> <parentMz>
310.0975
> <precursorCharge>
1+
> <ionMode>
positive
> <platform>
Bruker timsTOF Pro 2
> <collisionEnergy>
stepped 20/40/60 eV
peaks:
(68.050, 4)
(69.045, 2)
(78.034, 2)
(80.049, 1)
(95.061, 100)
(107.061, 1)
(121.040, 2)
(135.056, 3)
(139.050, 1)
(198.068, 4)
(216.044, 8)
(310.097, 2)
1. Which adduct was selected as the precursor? [M+H]+
2. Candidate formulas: C12H15N5O3S (+2.1 ppm), C9H13F2N5O5 (+5.7 ppm), C12H15F4N3S (-6.7 ppm), C14H13F2N3O3 (-7.4 ppm); 50 CHNOPSFCl formulas within 10 ppm
3. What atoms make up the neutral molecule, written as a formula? C12H15N5O3S
4. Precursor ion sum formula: C12H16N5O3S+
5. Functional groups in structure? amide, sulfonamide, pyridine, pyrazole
6. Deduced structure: CNS(=O)(=O)c1ccc(C(=O)NC(C)c2cc[nH]n2)cn1
